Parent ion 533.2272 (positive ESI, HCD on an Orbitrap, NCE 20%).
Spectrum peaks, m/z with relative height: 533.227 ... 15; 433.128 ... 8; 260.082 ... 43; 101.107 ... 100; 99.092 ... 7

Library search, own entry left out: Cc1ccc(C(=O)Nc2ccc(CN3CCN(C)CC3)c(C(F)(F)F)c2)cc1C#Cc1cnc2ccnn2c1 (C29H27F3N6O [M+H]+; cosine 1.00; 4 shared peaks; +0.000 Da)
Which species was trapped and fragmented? [M+H]+
Candidate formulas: C29H27F3N6O (+0.1 ppm), C17H30F5N10O2P (-2.2 ppm), C22H38FN6O2PS2 (-3.8 ppm), C29H30F2N6S (-4.0 ppm); 200 CHNOPSFCl formulas within 5 ppm
Formula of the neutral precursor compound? C29H27F3N6O
Output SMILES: C1CN(Cc2ccc(NC(=O)c3ccc(C)c(C#Cc4cnc5[nH]ncc5c4)c3)cc2C(F)(F)F)CCN1C
